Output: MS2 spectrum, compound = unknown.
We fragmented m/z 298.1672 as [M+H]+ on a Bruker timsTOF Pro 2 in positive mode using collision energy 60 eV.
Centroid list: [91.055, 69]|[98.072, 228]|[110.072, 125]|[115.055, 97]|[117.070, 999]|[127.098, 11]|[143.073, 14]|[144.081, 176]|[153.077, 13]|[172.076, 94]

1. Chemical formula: C16H19N5O
2. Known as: N-[(4,5-dimethyl-4H-1,2,4-triazol-3-yl)methyl]-4,5-dimethyl-1H-indole-2-carboxamide
3. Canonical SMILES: Cc1ccc2[nH]c(C(=O)NCc3nnc(C)n3C)cc2c1C
